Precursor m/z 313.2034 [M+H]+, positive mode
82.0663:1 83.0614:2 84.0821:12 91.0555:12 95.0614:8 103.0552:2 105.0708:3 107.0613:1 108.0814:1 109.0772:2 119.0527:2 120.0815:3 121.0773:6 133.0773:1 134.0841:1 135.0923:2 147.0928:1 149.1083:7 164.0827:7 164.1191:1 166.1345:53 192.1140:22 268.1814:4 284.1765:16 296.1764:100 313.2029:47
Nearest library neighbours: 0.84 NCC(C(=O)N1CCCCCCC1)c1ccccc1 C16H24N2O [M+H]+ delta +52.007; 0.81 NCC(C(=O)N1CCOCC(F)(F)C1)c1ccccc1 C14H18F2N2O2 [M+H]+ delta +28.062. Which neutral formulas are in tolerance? C18H24N4O (+3.6 ppm), C12H26F2N4O3 (-3.8 ppm), C14H30ClFN2O2 (-6.0 ppm); 18 CHNOPSFCl formulas within 10 ppm. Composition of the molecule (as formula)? C18H24N4O. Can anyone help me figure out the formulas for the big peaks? 296.1764 C18H22N3O+, 284.1765 C17H22N3O+, 192.1140 C10H14N3O+, 166.1345 C9H16N3+, 84.0821 C5H10N+. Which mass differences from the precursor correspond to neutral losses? H3N (ammonia) to 296.1764. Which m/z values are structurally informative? 91.0555 = benzyl/tropylium; 84.0821 = tetrahydropyridinium (piperidine type). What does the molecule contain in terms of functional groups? amide, primary amine, benzene ring, piperidine, pyrazole. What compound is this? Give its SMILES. c1ccccc1C(CN)C(=O)N1CCC(c2ccnn2C)CC1. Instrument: Bruker timsTOF Pro 2. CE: stepped 20/40/60 eV.
